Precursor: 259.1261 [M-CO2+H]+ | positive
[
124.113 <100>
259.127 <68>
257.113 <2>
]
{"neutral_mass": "302.1089", "formula": "C16H18N2O2S", "precursor_ion": "C15H19N2S+", "groups": "carboxylic acid; tertiary amine; benzene ring; pyrrolidine; thiazole", "smiles": "O=C(O)C1C2CCCC2CN1Cc1nc2ccccc2s1", "instrument": "Bruker timsTOF Pro 2", "collision_energy": "20 eV", "ccs": "159.3"}
